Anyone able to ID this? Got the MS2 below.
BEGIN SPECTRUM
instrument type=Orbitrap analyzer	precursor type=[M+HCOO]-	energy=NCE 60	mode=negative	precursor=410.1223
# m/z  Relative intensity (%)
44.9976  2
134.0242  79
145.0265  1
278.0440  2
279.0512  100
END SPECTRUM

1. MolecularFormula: C19H18F3NO3
2. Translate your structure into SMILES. O=C(Nc1ccc(OCC2CCCO2)cc1)c1cccc(C(F)(F)F)c1
